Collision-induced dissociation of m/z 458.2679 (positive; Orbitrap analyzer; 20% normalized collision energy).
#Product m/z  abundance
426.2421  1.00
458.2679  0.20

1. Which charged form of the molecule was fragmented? [M+H]+
2. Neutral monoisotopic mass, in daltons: 457.2617
3. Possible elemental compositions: C23H32FN7O2 (+1.0 ppm), C28H37F2NS (-1.9 ppm), C23H40FN3OS2 (+2.1 ppm), C30H35NO3 (-2.3 ppm), C18H41ClN5O4P (+4.7 ppm); 50 CHNOPSFCl formulas within 5 ppm
4. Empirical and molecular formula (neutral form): C30H35NO3
5. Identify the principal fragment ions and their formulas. 426.2421 C29H32NO2+
6. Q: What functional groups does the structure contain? phenol; methoxy; aniline nitrogen; benzene ring; piperidine
7. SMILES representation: COC(OC)C1CCN(c2ccc(C3c4ccc(O)cc4CCC3c3ccccc3)cc2)CC1
